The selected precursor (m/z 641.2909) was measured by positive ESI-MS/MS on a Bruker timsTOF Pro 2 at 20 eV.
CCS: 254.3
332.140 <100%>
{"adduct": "[2M+Na]+", "neutral_mass": "309.1511", "formula": "C15H23N3O2S", "fragments": "332.140 C15H23N3NaO2S+"}
